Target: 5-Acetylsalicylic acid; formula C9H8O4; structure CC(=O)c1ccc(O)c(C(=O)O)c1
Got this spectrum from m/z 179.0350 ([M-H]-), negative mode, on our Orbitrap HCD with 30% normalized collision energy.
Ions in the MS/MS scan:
m/z	92.026	93.034	108.021	120.021	135.045	179.034
Intensity	2.3	22.7	4.5	5.1	100.0	6.7
label	C6H4O-	C6H5O-	C6H4O2-	C7H4O2-	C8H7O2-	C9H7O4-
